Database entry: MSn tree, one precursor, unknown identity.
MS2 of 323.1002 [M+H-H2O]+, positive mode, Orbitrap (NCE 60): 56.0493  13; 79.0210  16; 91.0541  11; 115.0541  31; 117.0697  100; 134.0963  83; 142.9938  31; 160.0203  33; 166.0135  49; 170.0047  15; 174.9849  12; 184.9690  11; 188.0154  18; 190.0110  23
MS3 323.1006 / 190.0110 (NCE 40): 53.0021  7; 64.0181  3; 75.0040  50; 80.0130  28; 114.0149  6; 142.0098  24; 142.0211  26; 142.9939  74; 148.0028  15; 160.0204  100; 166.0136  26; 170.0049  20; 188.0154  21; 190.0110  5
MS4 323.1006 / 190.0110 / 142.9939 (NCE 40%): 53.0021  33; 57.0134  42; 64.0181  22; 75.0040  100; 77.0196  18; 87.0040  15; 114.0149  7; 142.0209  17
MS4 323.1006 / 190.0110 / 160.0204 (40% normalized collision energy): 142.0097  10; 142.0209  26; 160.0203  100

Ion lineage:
C16H14F3N2O2+, minus C9H11N gives C7H3F3NO2+, minus CH2FN gives C6HF2O2+
1. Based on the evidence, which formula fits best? C16H15F3N2O3
2. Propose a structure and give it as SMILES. CC(O)(CNC(=O)c1c[nH]c(=O)c(C(F)(F)F)c1)c1ccccc1
